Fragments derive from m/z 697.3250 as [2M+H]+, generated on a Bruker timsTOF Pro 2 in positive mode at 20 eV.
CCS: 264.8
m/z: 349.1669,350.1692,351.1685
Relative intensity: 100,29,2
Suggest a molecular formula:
C20H20N4O2
Calculate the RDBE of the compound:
13
